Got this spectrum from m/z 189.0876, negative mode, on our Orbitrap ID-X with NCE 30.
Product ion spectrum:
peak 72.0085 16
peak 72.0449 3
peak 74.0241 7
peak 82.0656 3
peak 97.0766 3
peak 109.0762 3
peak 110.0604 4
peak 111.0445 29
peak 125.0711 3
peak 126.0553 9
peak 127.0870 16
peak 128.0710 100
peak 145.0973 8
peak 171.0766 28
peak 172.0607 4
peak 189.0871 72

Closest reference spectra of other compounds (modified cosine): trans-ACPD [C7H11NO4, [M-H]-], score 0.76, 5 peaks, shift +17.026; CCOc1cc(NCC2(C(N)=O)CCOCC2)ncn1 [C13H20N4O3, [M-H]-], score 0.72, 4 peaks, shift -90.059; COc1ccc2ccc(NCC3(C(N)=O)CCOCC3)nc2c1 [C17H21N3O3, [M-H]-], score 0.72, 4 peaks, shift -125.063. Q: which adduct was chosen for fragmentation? [M-H]-. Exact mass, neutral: 190.0954. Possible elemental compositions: C7H14N2O4 (-2.5 ppm), C8H15FN2S (+4.6 ppm). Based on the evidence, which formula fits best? C7H14N2O4. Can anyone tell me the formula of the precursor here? C7H13N2O4-. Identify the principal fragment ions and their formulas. 171.0766 C7H11N2O3-, 128.0710 C6H10NO2-, 127.0870 C6H11N2O-, 111.0445 C6H7O2-, 72.0085 C2H2NO2-. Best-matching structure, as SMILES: NC(CCCC(N)C(=O)O)C(=O)O. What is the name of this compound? 2,6-Diaminopimelic acid. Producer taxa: Escherichia coli, Streptomyces sundarbansensis, Streptomyces koyangensis, among others.
